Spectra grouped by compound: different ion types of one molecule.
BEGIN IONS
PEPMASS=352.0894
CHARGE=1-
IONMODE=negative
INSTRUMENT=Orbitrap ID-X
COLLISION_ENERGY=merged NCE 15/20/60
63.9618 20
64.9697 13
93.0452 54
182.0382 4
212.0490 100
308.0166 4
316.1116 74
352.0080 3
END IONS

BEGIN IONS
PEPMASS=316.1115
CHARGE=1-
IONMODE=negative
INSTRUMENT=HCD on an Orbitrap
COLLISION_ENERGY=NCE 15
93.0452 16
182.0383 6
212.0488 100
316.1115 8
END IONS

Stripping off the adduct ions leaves 317.1200 from 352.0894 as [M+Cl]-; 317.1188 from 316.1115 as [M-H]-.
Question: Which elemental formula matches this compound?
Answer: C16H19N3O2S
Question: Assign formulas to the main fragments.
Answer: from the [M-H]- precursor, 93.0452 C5H5N2-
Question: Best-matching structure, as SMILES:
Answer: O=S(=O)(CCc1ccccc1)NC1CN(c2ccccn2)C1
